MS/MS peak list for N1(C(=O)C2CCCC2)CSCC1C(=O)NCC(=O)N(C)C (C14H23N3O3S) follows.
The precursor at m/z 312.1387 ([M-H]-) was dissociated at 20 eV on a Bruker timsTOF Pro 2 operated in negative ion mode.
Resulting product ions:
ABUNDANT [over 30%]: 187.0546 [C7H11N2O2S-] 312.1383 [C14H22N3O3S-]
LESS ABUNDANT [5 to 30%]: 138.0910 [C8H12NO-] 170.0938 [C7H12N3O2-] 197.1295 [C10H17N2O2-] 216.0801 [C8H14N3O2S-] 266.1502 [C13H20N3O3-]
LOW ABUNDANCE [up to 5%]: 98.0078 [C4H4NS-]
